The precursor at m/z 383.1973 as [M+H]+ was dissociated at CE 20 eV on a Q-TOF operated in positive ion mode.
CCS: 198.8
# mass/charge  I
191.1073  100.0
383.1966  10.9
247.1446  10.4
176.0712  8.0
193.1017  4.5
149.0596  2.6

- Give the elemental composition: C22H26N2O4
- Functional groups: phenol, urea, benzene ring
- Which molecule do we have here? N-[1-(2,3-dihydro-1,4-benzodioxin-6-yl)-2-methylpropyl]-7-hydroxy-1,2,3,4-tetrahydroisoquinoline-2-carboxamide
- Assigned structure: CC(C)C(NC(=O)N1CCc2ccc(O)cc2C1)c1ccc2c(c1)OCCO2
